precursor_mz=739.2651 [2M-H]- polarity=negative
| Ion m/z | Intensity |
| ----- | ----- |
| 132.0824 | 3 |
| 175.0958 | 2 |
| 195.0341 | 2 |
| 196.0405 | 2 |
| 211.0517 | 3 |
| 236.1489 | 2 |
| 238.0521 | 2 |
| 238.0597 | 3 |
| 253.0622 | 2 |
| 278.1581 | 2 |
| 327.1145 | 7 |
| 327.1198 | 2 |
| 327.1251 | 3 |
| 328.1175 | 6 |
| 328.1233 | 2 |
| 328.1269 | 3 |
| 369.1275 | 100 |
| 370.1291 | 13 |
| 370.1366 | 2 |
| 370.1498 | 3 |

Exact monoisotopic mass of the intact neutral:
370.1351
What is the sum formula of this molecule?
C20H22N2O3S
What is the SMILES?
CC(=O)N1CCCc2ccc(S(=O)(=O)NCC3Cc4ccccc43)cc21
Instrument:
Bruker timsTOF Pro 2
CE:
20/40/60 eV combined
